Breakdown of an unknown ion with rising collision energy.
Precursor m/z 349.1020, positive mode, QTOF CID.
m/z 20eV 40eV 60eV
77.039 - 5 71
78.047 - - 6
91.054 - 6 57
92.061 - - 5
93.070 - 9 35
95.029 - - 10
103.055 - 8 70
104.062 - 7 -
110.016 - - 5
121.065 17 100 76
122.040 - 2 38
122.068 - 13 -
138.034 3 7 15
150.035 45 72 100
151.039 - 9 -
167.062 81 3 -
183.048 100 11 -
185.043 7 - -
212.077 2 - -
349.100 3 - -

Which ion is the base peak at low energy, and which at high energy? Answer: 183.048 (C9H11O2S+) and 150.035 (C8H5FNO+), respectively.
Adduct	[M+H]+
Formula	C17H17FN2O3S
Smiles	c1(CNC(C)c2ccc(S(C)(=O)=O)cc2)nc2ccc(F)cc2o1
